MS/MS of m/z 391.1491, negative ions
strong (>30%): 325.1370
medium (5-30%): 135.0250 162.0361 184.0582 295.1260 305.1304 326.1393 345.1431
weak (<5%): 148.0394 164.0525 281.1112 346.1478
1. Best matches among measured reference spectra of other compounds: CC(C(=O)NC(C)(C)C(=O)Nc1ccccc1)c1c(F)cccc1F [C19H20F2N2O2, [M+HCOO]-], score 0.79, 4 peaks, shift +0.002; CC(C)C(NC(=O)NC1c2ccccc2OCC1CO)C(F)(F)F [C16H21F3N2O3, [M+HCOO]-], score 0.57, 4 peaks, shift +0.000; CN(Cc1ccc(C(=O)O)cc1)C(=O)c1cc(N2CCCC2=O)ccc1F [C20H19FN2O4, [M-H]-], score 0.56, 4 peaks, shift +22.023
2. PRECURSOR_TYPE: [M+HCOO]-
3. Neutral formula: C16H21F3N2O3
4. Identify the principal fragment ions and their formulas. 345.1431 C16H20F3N2O3-, 325.1370 C16H19F2N2O3-, 305.1304 C16H18FN2O3-, 295.1260 C15H17F2N2O2-, 184.0582 C9H8F2NO-, 162.0361 C9H5FNO-, 148.0394 C8H6NO2-, 135.0250 C8H4FO-
5. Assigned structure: CC1OCCC1NCC(=O)NCc1cccc(OCC(F)(F)F)c1
6. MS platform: Bruker timsTOF Pro 2
7. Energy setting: 40 eV
8. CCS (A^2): 184.6
